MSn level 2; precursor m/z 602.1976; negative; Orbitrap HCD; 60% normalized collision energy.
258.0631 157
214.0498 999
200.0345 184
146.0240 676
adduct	[M+Cl]-
candidate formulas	C32H30FN5O4 (0.0 ppm), C29H39F2NO4S2 (-1.2 ppm), C34H34ClN3O3 (-1.2 ppm), C17H42N7O8PS2 (+1.4 ppm), C29H30N9O2P (+3.9 ppm); 214 CHNOPSFCl formulas within 5 ppm
formula	C32H30FN5O4
rdbe	20
groups	lactam, imide, tertiary amine, aniline nitrogen, nitrile, benzene ring, piperazine
smiles	N#Cc1ccc(N2CCN(Cc3ccc(COc4cccc5c4CN(C4CCC(=O)NC4=O)C5=O)cc3)CC2)c(F)c1
name	Mezigdomide
